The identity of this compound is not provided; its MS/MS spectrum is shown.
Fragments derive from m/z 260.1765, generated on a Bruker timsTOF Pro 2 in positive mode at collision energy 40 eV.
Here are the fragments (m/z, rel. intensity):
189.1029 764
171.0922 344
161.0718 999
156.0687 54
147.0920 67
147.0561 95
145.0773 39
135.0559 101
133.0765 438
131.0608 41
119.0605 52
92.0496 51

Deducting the [M+H]+ adduct from the precursor gives 260.1765 - 1.0073 = 259.1692 Da.
Against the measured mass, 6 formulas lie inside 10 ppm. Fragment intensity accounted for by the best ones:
C12H22FN3O2 -1.5 ppm, 1%
C15H21N3O +2.9 ppm, 100%
C8H18FN9 +8.9 ppm, 18%
The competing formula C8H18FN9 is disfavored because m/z 161.0718, explained by C15H21N3O as C9H9N2O+, is not a subformula ion of it.
Fragment-based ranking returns C15H21N3O; error = +2.9 ppm, RDBE = 7.
Assign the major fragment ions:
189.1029 C11H13N2O+, loss of C4H9N
171.0922 C11H11N2+, loss of C4H11NO
161.0718 C9H9N2O+, loss of C6H13N
135.0559 C7H7N2O+, loss of C8H15N
133.0765 C8H9N2+, loss of C7H13NO
Substructure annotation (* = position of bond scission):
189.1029 *C(=O)c1cccnc1N1CCCCC1
161.0718 *c1ncccc1C(=O)N1CC(*)C1
Identified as 3-(3-methylazetidine-1-carbonyl)-2-(piperidin-1-yl)pyridine (C15H21N3O); SMILES: CC1CN(C(=O)c2cccnc2N2CCCCC2)C1
